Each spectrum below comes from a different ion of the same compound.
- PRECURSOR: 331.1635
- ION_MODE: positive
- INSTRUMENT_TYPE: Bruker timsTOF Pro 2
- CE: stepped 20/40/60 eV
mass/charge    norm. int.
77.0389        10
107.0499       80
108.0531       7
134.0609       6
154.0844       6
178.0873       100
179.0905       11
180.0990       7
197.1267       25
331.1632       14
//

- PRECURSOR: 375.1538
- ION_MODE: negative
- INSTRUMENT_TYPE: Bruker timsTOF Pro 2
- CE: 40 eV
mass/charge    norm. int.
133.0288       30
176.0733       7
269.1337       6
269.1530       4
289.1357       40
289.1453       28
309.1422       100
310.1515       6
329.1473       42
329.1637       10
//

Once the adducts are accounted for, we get 330.1562 from 331.1635 as [M+H]+; 330.1556 from 375.1538 as [M+HCOO]-.
Which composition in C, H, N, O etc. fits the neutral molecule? C16H21F3N2O2. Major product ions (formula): from the [M+HCOO]- precursor, 329.1473 C16H20F3N2O2-; 309.1422 C16H19F2N2O2-; 289.1357 C16H18FN2O2-; 133.0288 C8H5O2-. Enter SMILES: CC1(C)CN(CC(F)(F)F)CCN1C(=O)Cc1cccc(O)c1.
